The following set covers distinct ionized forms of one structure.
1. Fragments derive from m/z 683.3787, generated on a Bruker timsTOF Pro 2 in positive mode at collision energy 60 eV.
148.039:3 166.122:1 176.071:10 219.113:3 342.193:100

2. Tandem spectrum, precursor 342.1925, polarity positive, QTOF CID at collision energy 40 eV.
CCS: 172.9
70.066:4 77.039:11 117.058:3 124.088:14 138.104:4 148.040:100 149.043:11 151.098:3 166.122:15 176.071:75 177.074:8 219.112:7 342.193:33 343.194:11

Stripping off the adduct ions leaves 341.1857 from 683.3787 as [2M+H]+; 341.1852 from 342.1925 as [M+H]+.
Question: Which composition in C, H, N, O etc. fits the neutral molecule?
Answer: C18H23N5O2
Question: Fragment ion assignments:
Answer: from the [M+H]+ precursor, 219.112 C12H15N2O2+; 176.071 C10H10NO2+; 148.040 C8H6NO2+; 124.088 C6H10N3+; 77.039 C6H5+
Question: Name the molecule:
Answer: 3-{3-[3-(propan-2-yl)-5H,6H,7H,8H-[1,2,4]triazolo[4,3-a]pyrazin-7-yl]propyl}-2,3-dihydro-1,3-benzoxazol-2-one
Question: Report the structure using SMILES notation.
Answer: CC(C)c1nnc2n1CCN(CCCn1c(=O)oc3ccccc31)C2
